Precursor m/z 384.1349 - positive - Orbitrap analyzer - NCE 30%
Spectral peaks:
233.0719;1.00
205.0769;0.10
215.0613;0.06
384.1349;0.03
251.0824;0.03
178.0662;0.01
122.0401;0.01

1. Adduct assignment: [M+H]+
2. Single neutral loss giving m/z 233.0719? C8H9NO2
3. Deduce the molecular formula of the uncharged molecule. C20H18FN3O4
4. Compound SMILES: c1(NC(=O)c2nn(-c3ccc(F)cc3)cc2OCC)ccc2c(c1)OCCO2
